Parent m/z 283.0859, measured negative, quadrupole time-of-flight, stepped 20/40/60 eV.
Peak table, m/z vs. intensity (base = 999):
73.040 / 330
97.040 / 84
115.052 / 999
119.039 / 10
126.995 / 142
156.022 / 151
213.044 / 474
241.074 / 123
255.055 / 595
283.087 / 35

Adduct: [M-H]-
Formula: C13H17ClN2O3
Smiles: CCOc1cc(Cl)ccc1CNC(=O)CNC(C)=O
